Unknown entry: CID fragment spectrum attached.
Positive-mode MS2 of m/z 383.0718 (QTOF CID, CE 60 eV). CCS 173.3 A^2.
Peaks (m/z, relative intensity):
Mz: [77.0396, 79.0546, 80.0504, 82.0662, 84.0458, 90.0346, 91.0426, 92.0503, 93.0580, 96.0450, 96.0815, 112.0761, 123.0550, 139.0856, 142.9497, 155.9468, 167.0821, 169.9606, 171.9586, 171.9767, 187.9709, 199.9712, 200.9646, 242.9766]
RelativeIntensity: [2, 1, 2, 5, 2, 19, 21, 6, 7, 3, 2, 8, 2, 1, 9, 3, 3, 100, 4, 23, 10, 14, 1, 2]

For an [M+H]+ ion, the uncharged species has mass 383.0718 - 1.0073 = 382.0645 Da.
Elemental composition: C15H19BrN4O3, +1.2 ppm, RDBE 8.
Main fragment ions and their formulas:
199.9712 C7H7BrNO+, loss of C8H13N3O2
187.9709 C6H7BrNO+, loss of C9H13N3O2
171.9767 C6H7BrN+, loss of C9H13N3O3
169.9606 C6H5BrN+, loss of C9H15N3O3
112.0761 C6H10NO+, loss of C9H10BrN3O2
93.0580 C6H7N+, loss of C9H13BrN3O3
92.0503 C6H6N+, loss of C9H14BrN3O3
91.0426 C6H5N+, loss of C9H15BrN3O3
90.0346 C6H4N+, loss of C9H16BrN3O3
Compound: CCc1noc(C)c1CNC(=O)NCc1cc(Br)cnc1OC; Formula: C15H19BrN4O3
